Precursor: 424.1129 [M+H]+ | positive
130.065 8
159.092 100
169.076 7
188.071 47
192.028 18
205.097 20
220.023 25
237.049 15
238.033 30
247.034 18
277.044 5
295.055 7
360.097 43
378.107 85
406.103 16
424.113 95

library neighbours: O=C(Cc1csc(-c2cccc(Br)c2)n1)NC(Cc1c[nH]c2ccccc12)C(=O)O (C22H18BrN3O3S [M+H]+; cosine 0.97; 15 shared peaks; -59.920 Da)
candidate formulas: C22H18FN3O3S (+0.8 ppm), C24H22ClNO2S (-0.8 ppm), C27H15F2NO2 (-3.5 ppm), C22H21ClF3NS (+4.9 ppm); 111 CHNOPSFCl formulas within 5 ppm
formula: C22H18FN3O3S
groups: carboxylic acid, amide, benzene ring, indole, thiazole, aryl fluoride
smiles: O=C(Cc1csc(-c2ccc(F)cc2)n1)NC(Cc1c[nH]c2ccccc12)C(=O)O
instrument: Orbitrap ID-X
collision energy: NCE 20%
